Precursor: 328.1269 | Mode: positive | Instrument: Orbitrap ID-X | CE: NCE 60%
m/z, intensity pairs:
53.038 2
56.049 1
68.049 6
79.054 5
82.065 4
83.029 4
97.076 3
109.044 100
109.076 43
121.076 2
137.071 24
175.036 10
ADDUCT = [M+H]+
FORMULA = C15H16F3N3O2
RDBE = 8
SMILES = Cc1cc(C)n(CC(=O)NCc2ccccc2OC(F)(F)F)n1
